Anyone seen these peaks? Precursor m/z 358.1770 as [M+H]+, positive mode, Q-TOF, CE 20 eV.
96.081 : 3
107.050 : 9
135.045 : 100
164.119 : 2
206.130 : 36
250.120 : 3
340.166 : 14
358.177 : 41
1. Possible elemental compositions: C15H30F2NO2PS (-1.6 ppm), C19H23N3O4 (+2.4 ppm), C20H24FN3S (+6.2 ppm), C19H24ClN5 (-6.4 ppm), C13H32N3O2PS2 (+6.6 ppm); 53 CHNOPSFCl formulas within 10 ppm
2. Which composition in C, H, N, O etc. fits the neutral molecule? C19H23N3O4
3. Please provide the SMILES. C1(c2noc(CC3(O)CCCN(C(=O)c4ccoc4C4CC4)C3)n2)CC1
